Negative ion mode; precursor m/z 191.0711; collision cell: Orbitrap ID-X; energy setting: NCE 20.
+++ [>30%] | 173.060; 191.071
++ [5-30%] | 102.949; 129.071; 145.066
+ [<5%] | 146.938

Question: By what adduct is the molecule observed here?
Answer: [M-H]-
Question: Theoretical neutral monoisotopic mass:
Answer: 192.0786
Question: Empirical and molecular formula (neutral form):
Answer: C11H12O3
Question: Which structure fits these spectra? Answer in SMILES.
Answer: O=C(O)C1(O)CCc2ccccc2C1
